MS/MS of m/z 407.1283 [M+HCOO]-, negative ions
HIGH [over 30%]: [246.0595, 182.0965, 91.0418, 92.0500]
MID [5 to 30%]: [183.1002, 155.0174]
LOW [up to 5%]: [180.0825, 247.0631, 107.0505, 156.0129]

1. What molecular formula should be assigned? C18H22N2O4S
2. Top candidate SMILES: Cc1ccc(S(=O)(=O)N(CCC(=O)NCCO)c2ccccc2)cc1
3. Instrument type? Bruker timsTOF Pro 2
4. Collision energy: 60 eV
5. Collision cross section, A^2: 188.6
